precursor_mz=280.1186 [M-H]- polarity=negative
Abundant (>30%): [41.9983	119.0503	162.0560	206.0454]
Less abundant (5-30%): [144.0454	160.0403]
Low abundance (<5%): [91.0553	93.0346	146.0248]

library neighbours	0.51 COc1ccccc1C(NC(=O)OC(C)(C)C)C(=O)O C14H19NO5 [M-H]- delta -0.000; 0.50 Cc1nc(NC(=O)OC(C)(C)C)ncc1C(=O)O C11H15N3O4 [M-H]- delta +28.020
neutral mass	281.1263
formula	C14H19NO5
fragments	206.0454 C10H8NO4-, 162.0560 C9H8NO2-, 160.0403 C9H6NO2-, 144.0454 C9H6NO-, 119.0503 C8H7O-, 41.9983 CNO-
groups	carboxylic acid, phenol, carbamate, benzene ring
smiles	CC(C)(C)OC(=O)NC(CC(=O)O)c1cccc(O)c1
instrument	Orbitrap ID-X, MSn scans merged into one pseudo-MS2
collision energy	NCE 15/20/40/60 merged
